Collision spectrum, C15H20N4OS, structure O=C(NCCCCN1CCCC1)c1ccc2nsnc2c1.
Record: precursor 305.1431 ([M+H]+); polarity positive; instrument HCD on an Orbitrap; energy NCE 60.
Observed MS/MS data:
162.996 999
126.127 175
84.080 76
55.054 35
135.001 31
72.080 30
137.016 26
153.011 24
